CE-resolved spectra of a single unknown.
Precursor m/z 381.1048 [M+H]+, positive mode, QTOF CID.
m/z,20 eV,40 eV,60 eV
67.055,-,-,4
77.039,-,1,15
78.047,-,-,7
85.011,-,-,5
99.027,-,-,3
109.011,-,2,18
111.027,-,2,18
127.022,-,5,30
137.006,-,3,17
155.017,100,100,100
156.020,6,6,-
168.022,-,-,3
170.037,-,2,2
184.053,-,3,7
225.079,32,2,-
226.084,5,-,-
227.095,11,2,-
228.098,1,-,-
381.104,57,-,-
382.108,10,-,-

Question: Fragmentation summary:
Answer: 227.095 C11H16ClN2O+, 225.079 C11H14ClN2O+, 155.017 C7H7O2S+, 137.006 C7H5OS+, 127.022 C6H7OS+, 111.027 C6H7S+, 109.011 C6H5S+, 77.039 C6H5+
Question: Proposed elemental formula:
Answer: C18H21ClN2O3S
Question: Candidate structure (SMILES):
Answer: COc1ccc(Cl)c(N2CCN(Cc3cc(C(=O)O)sc3C)CC2)c1
